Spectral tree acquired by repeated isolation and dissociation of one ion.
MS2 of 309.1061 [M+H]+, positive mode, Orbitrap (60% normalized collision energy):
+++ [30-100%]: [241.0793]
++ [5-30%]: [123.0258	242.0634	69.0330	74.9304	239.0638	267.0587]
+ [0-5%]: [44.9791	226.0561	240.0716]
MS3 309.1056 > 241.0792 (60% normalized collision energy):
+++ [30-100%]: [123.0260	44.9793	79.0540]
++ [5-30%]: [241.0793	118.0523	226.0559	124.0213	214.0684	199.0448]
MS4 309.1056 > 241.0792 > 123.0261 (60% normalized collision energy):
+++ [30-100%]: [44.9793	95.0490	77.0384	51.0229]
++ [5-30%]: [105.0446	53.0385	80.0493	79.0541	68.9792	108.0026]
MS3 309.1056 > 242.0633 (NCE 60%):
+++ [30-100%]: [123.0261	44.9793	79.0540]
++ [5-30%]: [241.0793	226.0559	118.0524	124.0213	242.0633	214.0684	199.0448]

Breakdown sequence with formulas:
C18H17N2OS+ -(C4H4O)-> C14H13N2S+
formula	C18H16N2OS
smiles	Cc1ccc2sc(-c3ccc(NC(=O)C4CC4)cc3)nc2c1
name	N-[4-(5-methyl-1,3-benzothiazol-2-yl)phenyl]cyclopropanecarboxamide
